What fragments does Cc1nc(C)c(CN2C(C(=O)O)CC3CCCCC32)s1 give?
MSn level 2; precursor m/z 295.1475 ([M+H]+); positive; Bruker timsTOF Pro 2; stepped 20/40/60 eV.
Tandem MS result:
MINOR (up to 5%)	124.1130 [C8H14N+], 182.1188 [C10H16NO2+]
MODERATE (5 to 30%)	85.0113, 170.1185 [C9H16NO2+], 295.1484 [C15H23N2O2S+]
MAJOR (over 30%)	126.0382 [C6H8NS+]
Ion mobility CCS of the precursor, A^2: 165.5
